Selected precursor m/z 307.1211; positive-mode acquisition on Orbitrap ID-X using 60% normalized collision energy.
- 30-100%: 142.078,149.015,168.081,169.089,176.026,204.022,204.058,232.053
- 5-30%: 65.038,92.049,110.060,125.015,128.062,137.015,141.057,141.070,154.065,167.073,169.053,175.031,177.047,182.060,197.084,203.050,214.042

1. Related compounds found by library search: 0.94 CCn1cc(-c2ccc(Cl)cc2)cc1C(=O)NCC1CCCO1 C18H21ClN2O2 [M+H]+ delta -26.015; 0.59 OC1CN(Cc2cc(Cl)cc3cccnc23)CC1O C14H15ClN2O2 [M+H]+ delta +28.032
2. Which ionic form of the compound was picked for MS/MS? [M+H]+
3. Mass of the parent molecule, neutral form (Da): 306.1135
4. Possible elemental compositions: C8H21Cl2FN6O (+0.1 ppm), C16H19ClN2O2 (+1.0 ppm), C12H17F3N4S (+4.0 ppm), C12H12F2N8 (-4.8 ppm); 23 CHNOPSFCl formulas within 5 ppm
5. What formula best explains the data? C16H19ClN2O2
6. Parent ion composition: C16H20ClN2O2+
7. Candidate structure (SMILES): CCn1cc(-c2ccc(Cl)cc2)cc1C(=O)NCCOC
8. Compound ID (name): 4-(4-chlorophenyl)-1-ethyl-N-(2-methoxyethyl)-1H-pyrrole-2-carboxamide
